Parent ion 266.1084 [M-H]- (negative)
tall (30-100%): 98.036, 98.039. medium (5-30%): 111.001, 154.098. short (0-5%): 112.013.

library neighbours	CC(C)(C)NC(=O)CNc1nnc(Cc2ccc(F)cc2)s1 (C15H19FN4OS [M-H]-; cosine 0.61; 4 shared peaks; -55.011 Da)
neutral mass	267.1154
candidate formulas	C11H17N5OS (+1.1 ppm), C6H12F3N9 (-4.1 ppm), C10H21NO5S (+6.1 ppm), C13H18ClN3O (+6.9 ppm); 16 CHNOPSFCl formulas within 10 ppm
formula	C11H17N5OS
groups	amide; imidazole
smiles	C(Nc1nn2cc(C)nc2s1)C(=O)NC(C)(C)C
instrument	Bruker timsTOF Pro 2
collision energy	60 eV
ccs	167.7
